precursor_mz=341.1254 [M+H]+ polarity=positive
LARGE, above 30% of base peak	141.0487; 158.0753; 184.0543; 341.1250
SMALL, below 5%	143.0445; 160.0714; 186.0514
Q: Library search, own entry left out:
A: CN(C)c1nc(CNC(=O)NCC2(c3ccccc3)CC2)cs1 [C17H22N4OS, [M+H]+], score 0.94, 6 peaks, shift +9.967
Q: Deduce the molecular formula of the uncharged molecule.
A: C15H18F2N4OS
Q: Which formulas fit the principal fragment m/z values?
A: 184.0543 C7H10N3OS+
Q: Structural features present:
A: urea; benzene ring; thiazole; aryl fluoride
Q: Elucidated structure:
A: CN(C)c1nc(CNC(=O)NCCc2c(F)cccc2F)cs1
Q: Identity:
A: 1-[2-(2,6-difluorophenyl)ethyl]-3-{[2-(dimethylamino)-1,3-thiazol-4-yl]methyl}urea
Q: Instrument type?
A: Bruker timsTOF Pro 2
Q: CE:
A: 20 eV
Q: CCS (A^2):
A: 173.3
